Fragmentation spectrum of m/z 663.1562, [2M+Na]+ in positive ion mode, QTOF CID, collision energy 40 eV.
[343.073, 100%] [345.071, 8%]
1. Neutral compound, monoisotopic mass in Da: 320.0831
2. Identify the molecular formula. C15H16N2O4S
